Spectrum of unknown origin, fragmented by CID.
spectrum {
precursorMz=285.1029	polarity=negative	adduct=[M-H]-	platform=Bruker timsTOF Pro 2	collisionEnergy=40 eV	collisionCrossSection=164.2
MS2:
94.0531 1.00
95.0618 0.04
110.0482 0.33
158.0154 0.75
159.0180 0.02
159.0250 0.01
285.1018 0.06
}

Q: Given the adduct [M-H]-, what is the neutral mass? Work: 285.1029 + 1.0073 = 286.1102 Da.
Neutral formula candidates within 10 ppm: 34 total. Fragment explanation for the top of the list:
C11H18N4O3S +0.8 ppm, 99%
C19H14N2O -1.5 ppm, 99%
C12H11FN8 +3.9 ppm, 99%
The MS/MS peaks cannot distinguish C11H18N4O3S from C19H14N2O. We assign C11H18N4O3S (+0.8 ppm error, RDBE 5).
Fragments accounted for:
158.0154 C5H6N2O2S-, loss of C6H11N2O
110.0482 C5H6N2O-, loss of C6H11N2O2S
95.0618 C5H7N2-, loss of C6H10N2O3S
Putative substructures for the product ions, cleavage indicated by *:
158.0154 *S(=O)(=O)c1c(C)n[nH]c1C
110.0482 *C(=O)N1CCN(*)CC1
95.0618 *c1c(C)n[nH]c1C
All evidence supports C11H18N4O3S with the connectivity N1(S(=O)(=O)c2c(C)n[nH]c2C)CCN(C(C)=O)CC1.
